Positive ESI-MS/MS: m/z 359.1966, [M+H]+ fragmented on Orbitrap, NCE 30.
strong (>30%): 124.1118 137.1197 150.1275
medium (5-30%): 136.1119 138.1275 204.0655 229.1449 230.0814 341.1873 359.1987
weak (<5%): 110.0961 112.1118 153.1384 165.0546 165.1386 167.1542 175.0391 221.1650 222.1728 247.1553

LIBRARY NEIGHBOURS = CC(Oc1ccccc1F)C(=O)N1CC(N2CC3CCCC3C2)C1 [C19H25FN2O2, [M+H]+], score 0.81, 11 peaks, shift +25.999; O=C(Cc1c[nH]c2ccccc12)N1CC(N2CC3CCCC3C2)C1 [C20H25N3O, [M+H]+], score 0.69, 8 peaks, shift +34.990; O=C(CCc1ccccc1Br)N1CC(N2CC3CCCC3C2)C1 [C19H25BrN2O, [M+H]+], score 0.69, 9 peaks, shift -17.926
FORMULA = C20H26N2O4
SMILES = CC(Oc1ccc2c(c1)OCO2)C(=O)N1CC(N2CC3CCCC3C2)C1
